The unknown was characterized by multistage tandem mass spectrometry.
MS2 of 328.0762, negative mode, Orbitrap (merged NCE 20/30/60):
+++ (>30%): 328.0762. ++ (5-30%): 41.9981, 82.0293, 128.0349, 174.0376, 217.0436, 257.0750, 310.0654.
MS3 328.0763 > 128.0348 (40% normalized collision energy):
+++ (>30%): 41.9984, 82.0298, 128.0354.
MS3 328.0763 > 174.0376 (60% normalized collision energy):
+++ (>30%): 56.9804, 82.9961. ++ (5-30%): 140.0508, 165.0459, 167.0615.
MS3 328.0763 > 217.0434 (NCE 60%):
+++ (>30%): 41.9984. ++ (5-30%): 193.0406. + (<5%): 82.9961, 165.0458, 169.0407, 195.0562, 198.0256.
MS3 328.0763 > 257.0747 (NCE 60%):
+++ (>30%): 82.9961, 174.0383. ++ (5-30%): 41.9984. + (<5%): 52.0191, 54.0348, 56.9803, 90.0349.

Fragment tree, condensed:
C16H14N3O3S- -(C6H6N2O3)-> C10H8NS-
C16H14N3O3S- -(C5H5NO2)-> C11H9N2OS-
C16H14N3O3S- -(C2HNO2)-> C14H13N2OS-
How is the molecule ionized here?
[M-H]-
Suggest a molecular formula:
C16H15N3O3S
Write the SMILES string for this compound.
Cc1nc(-c2cccs2)ccc1C(=O)NC1CCC(=O)NC1=O
